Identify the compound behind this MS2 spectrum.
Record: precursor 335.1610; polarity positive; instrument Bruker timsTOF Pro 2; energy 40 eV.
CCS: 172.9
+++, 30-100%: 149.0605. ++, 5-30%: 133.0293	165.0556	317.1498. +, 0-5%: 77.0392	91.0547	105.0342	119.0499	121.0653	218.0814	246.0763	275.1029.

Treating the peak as [M+H]+ leaves a neutral of 335.1610 - 1.0073 = 334.1537 Da.
Tolerance 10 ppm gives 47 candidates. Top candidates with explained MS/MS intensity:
C17H22N2O5 +2.5 ppm, 100%
C15H19FN6O2 -4.9 ppm, 94%
C16H23N4O2P -6.4 ppm, 94%
C17H23ClN4O -6.9 ppm, 93%
C8H21F3N8OS +7.8 ppm, 95%
The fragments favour C17H22N2O5 (+2.5 ppm; RDBE 8).
Identify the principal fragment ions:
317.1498 C17H21N2O4+, loss of water (H2O)
275.1029 C14H15N2O4+, loss of C3H8O
165.0556 C9H9O3+, loss of C8H14N2O2
149.0605 C9H9O2+, loss of C8H14N2O3
133.0293 C8H5O2+, loss of C9H18N2O3
Candidate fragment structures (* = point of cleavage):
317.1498 *C(=O)c1cc(CNC(=O)C2CC(=O)N(C(C)C)C2)ccc1OC
275.1029 *C(=O)c1cc(CNC(=O)C2CC(=O)N(*)C2)ccc1OC
165.0556 *Cc1ccc(OC)c(C(=O)O)c1
149.0605 *Cc1ccc(OC)c(C(*)=O)c1
Taken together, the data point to 2-methoxy-5-({[5-oxo-1-(propan-2-yl)pyrrolidin-3-yl]formamido}methyl)benzoic acid (C17H22N2O5; C(=O)(O)c1cc(CNC(=O)C2CC(=O)N(C(C)C)C2)ccc1OC).
Closely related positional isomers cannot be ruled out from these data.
